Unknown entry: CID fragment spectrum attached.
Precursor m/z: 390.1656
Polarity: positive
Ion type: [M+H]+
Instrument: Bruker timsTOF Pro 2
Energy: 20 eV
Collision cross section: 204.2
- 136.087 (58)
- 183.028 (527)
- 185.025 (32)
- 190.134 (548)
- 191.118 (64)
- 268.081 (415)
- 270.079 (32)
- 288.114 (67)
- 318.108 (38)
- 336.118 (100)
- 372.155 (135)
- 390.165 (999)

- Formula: C20H24FN3O2S
- Annotation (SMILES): CSCc1cc(C(=O)NC2CCOC2c2cnn(CC3CC3)c2)ccc1F
